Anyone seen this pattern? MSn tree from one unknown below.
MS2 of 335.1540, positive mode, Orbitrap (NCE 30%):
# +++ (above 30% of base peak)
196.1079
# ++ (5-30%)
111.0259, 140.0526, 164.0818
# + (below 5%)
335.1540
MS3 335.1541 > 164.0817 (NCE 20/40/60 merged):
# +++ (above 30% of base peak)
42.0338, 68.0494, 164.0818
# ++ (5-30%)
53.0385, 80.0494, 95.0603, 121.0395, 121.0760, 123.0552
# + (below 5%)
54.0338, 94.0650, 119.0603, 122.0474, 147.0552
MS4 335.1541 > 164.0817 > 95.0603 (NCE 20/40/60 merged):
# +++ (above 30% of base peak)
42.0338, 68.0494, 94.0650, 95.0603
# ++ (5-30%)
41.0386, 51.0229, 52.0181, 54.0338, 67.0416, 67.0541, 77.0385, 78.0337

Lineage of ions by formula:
C16H23N4O2S+ -(C8H13NOS)-> C8H10N3O+ -(C3H3NO)-> C5H7N2+
1. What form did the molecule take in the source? [M+H]+
2. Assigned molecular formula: C16H22N4O2S
3. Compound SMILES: COCCn1nc(C)c(NC(=O)N2CCc3sccc3C2)c1C
